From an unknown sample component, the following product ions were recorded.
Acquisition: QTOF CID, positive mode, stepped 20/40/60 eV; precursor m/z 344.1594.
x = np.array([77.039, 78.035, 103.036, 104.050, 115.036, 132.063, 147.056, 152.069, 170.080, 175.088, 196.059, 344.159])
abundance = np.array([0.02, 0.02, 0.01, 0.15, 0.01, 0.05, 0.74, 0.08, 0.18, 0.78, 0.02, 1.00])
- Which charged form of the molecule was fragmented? [M+H]+
- Elemental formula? C16H20F3N3O2
- Output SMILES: O=C(Nc1ccc(C2CCC2)cn1)N1CCC(O)(C(F)(F)F)CC1
